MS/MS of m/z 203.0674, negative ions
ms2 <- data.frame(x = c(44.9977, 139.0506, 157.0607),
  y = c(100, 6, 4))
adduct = [M+HCOO]-
neutral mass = 158.0691
formula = C6H10N2O3
class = Amino acids, peptides, and analogues
smiles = C1(O)CC(=O)N(CC(N)=O)C1
name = oxiracetam
instrument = Orbitrap ID-X
collision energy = NCE 20
